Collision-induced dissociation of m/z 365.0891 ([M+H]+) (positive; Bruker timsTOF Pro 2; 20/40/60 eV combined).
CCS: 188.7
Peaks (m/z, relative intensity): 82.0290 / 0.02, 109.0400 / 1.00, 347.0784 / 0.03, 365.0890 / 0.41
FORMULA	C16H14F2N4O2S
SMILES	Cc1sc(NC(=O)c2cnn(C)c2)nc1-c1ccc(OC(F)F)cc1
